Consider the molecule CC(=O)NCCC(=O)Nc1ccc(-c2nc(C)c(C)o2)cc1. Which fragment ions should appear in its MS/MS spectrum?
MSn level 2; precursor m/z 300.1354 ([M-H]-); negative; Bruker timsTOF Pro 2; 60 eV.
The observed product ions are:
117.046 (rel. 48)
118.067 (rel. 100) <C8H8N->
146.061 (rel. 3) <C9H8NO->
187.088 (rel. 7) <C11H11N2O->
